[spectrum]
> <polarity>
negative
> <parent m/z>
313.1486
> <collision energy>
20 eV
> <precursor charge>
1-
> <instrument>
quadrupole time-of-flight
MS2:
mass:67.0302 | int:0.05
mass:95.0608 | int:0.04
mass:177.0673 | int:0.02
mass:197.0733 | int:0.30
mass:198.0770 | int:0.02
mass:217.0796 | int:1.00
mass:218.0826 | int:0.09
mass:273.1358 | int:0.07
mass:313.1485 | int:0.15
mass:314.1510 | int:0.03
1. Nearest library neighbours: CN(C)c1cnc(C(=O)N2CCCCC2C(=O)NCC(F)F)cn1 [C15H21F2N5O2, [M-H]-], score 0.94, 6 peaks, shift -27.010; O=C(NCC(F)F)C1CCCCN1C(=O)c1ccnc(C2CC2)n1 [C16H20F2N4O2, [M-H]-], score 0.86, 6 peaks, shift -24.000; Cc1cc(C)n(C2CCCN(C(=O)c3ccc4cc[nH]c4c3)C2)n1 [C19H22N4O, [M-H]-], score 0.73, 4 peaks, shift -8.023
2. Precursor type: [M-H]-
3. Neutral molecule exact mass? 314.1554
4. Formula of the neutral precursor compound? C14H20F2N4O2
5. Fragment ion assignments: 273.1358 C14H17N4O2-; 217.0796 C9H11F2N2O2-; 197.0733 C9H10FN2O2-
6. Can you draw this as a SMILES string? CCn1nccc1C(=O)N1CCCCC1C(=O)NCC(F)F
